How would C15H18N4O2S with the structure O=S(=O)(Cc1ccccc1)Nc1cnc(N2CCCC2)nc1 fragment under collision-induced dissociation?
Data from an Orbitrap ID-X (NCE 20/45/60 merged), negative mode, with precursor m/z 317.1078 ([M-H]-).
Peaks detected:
| m/z | rel. int. | ion |
|---|---|---|
| 317.1068 | 100 | C15H17N4O2S- |
| 226.0525 | 15 | C8H10N4O2S- |
| 162.0907 | 5 | C8H10N4- |
| 44.9977 | 3 |  |
